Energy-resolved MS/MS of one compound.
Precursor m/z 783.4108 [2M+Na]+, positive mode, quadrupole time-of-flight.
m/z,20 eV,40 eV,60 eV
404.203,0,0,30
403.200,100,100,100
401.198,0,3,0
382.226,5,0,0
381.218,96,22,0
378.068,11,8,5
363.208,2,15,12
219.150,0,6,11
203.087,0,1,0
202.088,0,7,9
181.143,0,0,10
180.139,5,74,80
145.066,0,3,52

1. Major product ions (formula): 403.200 C23H28N2NaO3+, 219.150 C13H19N2O+, 180.139 C11H18NO+, 145.066 C10H9O+
2. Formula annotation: C23H28N2O3
3. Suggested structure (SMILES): Cc1ccc(CC(CO)CNC(=O)CNC(=O)c2ccc3c(c2)CCC3)cc1
